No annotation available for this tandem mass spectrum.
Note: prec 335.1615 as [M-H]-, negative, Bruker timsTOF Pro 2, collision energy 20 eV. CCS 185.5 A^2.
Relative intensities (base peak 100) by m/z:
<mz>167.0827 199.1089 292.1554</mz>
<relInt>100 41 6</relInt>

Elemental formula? C17H24N2O5. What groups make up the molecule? ester, phenol, methoxy, urea, benzene ring, pyrrolidine. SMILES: COC(=O)C1(C)CN(C(=O)NCc2ccc(O)c(OC)c2)CC1C.
